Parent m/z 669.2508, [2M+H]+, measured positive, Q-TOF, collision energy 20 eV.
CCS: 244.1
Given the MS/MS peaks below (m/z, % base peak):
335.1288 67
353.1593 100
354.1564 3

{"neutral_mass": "334.1212", "formula": "C14H18N6O2S"}
